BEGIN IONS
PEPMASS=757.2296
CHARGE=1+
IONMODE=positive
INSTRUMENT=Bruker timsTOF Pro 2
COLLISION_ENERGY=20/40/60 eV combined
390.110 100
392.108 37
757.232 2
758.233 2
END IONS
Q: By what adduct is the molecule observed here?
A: [2M+Na]+
Q: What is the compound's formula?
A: C19H18ClN5O
